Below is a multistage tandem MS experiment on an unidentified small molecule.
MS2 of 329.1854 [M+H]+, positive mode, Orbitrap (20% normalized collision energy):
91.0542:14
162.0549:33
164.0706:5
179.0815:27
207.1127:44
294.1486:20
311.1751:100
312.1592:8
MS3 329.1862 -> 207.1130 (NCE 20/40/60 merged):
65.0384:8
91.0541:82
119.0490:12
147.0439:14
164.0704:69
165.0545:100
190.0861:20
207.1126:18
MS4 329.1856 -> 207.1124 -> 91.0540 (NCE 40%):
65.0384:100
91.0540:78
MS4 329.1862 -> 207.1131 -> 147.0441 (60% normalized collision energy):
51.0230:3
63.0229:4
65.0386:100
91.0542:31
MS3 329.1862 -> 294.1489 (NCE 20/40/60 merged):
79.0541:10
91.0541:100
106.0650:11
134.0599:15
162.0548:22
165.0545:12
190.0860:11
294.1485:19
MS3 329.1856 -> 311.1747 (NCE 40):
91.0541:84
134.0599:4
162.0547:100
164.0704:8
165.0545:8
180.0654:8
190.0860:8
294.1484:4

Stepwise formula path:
C19H25N2O3+ -(C8H10O)-> C11H15N2O2+ -(C4H8N2O2)-> C7H7+
C19H25N2O3+ -(C8H10O)-> C11H15N2O2+ -(C2H8N2)-> C9H7O2+
C19H25N2O3+ -(H5NO)-> C19H20NO2+
C19H25N2O3+ -(H2O)-> C19H23N2O2+
Question: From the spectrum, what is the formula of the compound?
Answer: C19H24N2O3
Question: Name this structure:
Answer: labetalol
Question: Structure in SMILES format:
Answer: CC(CCc1ccccc1)NCC(O)c1ccc(O)c(C(N)=O)c1
